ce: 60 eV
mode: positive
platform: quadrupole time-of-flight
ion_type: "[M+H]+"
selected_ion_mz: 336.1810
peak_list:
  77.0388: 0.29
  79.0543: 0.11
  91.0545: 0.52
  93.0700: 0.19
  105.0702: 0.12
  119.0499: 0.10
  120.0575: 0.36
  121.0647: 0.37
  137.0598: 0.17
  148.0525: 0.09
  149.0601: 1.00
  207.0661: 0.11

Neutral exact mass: 335.1733. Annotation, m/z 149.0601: C9H9O2+. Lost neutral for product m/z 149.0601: C9H17NO3. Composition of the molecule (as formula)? C18H25NO5. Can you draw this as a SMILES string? C1CCC(NC(=O)c2cc(C)c(OCC(=O)O)c(C)c2)C(OC)C1. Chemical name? 2-(4-{[(1S,2S)-2-methoxycyclohexyl]carbamoyl}-2,6-dimethylphenoxy)acetic acid.
